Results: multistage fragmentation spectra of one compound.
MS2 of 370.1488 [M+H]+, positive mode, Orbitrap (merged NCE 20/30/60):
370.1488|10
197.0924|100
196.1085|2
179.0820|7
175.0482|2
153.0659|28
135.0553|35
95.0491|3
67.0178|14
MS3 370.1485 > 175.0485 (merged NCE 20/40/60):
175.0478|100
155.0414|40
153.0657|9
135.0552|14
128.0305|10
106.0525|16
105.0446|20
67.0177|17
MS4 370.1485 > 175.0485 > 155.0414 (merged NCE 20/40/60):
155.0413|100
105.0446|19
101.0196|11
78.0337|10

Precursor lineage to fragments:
C16H19F3N5O2+ -(C9H13N3O2)-> C7H6F3N2+ -(FH)-> C7H5F2N2+
1. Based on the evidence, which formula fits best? C16H18F3N5O2
2. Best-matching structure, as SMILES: CC1Cc2c(C(=O)N3CCc4[nH]nc(C(F)(F)F)c4C3)n[nH]c2C(C)O1
